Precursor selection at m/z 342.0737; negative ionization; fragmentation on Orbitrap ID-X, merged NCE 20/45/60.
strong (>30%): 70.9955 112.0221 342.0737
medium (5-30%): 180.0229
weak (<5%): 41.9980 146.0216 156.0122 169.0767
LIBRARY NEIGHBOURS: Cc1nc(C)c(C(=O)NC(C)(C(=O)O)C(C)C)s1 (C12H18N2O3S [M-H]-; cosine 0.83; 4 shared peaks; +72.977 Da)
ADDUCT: [M-H]-
FORMULA: C17H17N3OS2
FRAGMENTS: 112.0221 C5H6NS-
RDBE: 11
SMILES: Cc1ccc(-c2nc(NC(=O)c3sc(C)nc3C)sc2C)cc1
